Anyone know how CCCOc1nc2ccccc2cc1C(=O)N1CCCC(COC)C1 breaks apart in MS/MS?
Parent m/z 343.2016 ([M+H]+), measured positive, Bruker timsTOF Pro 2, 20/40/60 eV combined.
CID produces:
peak | mass | Relative intensity
1 | 89.0391 | 4
2 | 116.0499 | 35
3 | 128.0500 | 16
4 | 130.1232 | 6
5 | 144.0450 | 3
6 | 172.0403 | 100
7 | 174.0557 | 20
8 | 186.0924 | 3
9 | 214.0872 | 46
10 | 269.1297 | 4
11 | 301.1553 | 58
12 | 343.2028 | 18
Collision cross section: 183.2
